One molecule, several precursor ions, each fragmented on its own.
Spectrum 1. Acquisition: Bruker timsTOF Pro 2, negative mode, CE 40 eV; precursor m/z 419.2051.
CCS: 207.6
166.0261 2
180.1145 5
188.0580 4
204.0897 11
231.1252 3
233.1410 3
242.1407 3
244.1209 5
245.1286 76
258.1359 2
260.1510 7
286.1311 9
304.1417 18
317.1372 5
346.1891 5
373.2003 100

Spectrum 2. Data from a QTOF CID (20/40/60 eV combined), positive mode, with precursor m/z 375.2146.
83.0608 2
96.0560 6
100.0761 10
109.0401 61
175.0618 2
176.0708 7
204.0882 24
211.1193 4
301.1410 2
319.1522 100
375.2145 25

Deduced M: 374.2069 from 419.2051 as [M+HCOO]-; 374.2073 from 375.2146 as [M+H]+.
- What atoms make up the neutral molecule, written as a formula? C18H26N6O3
- Main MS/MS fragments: from the [M+HCOO]- precursor, 373.2003 C18H25N6O3-; 346.1891 C17H24N5O3-; 286.1311 C14H16N5O2-; 244.1209 C12H14N5O-; 204.0897 C9H10N5O-
- Canonical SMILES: Cc1nn(C(C)(C)C)cc1C(=O)Nc1cnn(CC(=O)N2CCOCC2)c1
